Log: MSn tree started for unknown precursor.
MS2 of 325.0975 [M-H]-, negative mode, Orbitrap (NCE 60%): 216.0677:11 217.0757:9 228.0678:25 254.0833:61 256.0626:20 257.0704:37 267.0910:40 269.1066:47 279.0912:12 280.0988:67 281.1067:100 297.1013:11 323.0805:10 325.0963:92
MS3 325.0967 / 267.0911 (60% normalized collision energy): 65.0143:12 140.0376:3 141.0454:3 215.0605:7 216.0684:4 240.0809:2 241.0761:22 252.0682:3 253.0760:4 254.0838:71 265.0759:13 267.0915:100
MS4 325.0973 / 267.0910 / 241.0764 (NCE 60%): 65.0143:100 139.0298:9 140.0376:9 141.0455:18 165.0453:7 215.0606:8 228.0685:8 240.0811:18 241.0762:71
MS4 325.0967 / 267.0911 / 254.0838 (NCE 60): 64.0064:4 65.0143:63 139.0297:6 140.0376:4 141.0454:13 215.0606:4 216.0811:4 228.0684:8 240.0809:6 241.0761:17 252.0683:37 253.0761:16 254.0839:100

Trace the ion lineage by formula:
C21H13N2O2-, minus C2H2O2 gives C19H11N2-, minus C2H2 gives C17H9N2-
C21H13N2O2-, minus C2H2O2 gives C19H11N2-, minus CH gives C18H10N2-
Which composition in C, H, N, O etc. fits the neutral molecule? C21H14N2O2
Which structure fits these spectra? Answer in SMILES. N#Cc1c[nH]c2ccc(-c3ccc(-c4c(O)cccc4O)cc3)cc12
